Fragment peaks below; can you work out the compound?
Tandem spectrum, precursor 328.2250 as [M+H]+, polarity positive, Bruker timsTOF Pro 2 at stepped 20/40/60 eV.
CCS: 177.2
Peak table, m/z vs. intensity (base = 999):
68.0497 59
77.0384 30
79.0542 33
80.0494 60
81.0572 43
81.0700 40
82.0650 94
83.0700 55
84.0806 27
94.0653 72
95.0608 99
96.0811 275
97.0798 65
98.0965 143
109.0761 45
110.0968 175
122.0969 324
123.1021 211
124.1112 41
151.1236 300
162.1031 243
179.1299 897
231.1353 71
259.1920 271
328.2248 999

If [M+H]+ is correct, the neutral compound is 328.2250 - 1.0073 = 327.2177 Da.
18 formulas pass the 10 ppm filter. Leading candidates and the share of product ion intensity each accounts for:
C14H26FN7O -1.7 ppm, 88%
C17H25N7 +1.8 ppm, 90%
C16H29N3O4 +5.9 ppm, 83%
Coverage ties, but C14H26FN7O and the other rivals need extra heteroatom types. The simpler C17H25N7 is right (+1.8 ppm; RDBE 9).
Assigned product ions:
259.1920 C15H23N4+, loss of C2H3N3
179.1299 C9H15N4+, loss of C8H11N3
162.1031 C9H12N3+, loss of C8H14N4
110.0968 C7H12N+, loss of C10H14N6
98.0965 C6H12N+, loss of C11H14N6
96.0811 C6H10N+, loss of C11H16N6
95.0608 C5H7N2+, loss of C12H19N5
94.0653 C6H8N+, loss of C11H18N6
82.0650 C5H8N+, loss of C12H18N6
For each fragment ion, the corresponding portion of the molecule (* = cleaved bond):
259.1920 *CC1CCCCN1Cc1nnc(C2CC2)n1C1CC1
179.1299 *CN1CCCCC1Cn1ccnn1
162.1031 *Cc1nnc(C2CC2)n1C1CC1
110.0968 *CC1CCCCN1C*
Solution: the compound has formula C17H25N7 and SMILES n1ccn(CC2CCCCN2Cc2nnc(C3CC3)n2C2CC2)n1.
